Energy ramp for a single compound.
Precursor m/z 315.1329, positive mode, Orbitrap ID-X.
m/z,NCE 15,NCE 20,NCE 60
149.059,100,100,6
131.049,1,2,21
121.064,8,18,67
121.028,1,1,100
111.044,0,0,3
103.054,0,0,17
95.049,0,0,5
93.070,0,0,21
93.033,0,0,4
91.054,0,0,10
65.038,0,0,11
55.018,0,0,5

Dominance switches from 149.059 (C9H9O2+) to 121.028 (C7H5O2+) across the collision energy range.
The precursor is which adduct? [M+H]+
Fragment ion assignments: 149.059 C9H9O2+, 131.049 C9H7O+, 121.064 C8H9O+, 121.028 C7H5O2+, 103.054 C8H7+, 93.070 C7H9+, 65.038 C5H5+
Candidate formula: C17H18N2O4
Record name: N-(1,3-dioxo-1,3,3a,4,7,7a-hexahydro-2H-isoindol-2-yl)-2-ethoxybenzamide
Translate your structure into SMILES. CCOc1ccccc1C(=O)NN1C(=O)C2CC=CCC2C1=O
